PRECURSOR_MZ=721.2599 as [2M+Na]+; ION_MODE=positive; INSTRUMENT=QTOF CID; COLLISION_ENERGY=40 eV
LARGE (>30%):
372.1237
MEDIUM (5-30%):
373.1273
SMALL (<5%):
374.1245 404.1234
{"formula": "C16H17F2N5O2"}
